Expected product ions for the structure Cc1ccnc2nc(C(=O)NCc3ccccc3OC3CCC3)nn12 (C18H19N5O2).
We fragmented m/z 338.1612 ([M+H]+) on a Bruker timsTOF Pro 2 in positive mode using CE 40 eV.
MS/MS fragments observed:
(178.0729 67%)
(161.0463 100%)
(146.0732 17%)
(133.0652 50%)
(119.0496 36%)
(107.0496 54%)
(105.0703 36%)
(91.0546 51%)
